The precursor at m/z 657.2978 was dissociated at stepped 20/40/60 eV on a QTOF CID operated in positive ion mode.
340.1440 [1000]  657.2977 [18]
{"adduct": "[2M+Na]+", "formula": "C17H20FN3O2"}
